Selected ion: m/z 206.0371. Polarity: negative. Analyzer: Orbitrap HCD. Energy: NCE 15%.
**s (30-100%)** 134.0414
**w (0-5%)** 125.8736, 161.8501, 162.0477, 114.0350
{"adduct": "[M-H]-", "formula": "C9H6FN3O2", "fragments": "162.0477 C8H5FN3-", "smiles": "O=C(O)c1cn(-c2ccc(F)cc2)nn1"}
